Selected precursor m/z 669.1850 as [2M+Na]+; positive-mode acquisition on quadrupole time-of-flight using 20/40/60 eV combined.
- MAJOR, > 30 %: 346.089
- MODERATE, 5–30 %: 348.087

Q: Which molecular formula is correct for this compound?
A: C16H18FNO3S
